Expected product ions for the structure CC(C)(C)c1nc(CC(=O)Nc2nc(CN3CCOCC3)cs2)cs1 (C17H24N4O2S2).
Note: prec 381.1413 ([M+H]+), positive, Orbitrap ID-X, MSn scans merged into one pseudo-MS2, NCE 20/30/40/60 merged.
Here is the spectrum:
m/z 154.068 = 100 = C8H12NS+ / 113.017 = 64 = C4H5N2S+ / 70.995 = 45 / 44.979 = 42 / 200.085 = 39 = C8H14N3OS+ / 98.006 = 34 = C4H4NS+ / 200.074 = 29 / 182.063 = 28 = C9H12NOS+ / 57.070 = 27 = C4H9+ / 294.073 = 17 = C13H16N3OS2+ / 86.006 = 9 = C3H4NS+ / 69.045 = 8 / 116.016 = 5 / 381.141 = 4 = C17H25N4O2S2+ / 88.076 = 4 = C4H10NO+ / 43.029 = 4 / 112.022 = 3 / 41.039 = 3 = C3H5+ / 167.040 = 3 = C8H9NOS+ / 42.034 = 3 = C2H4N+
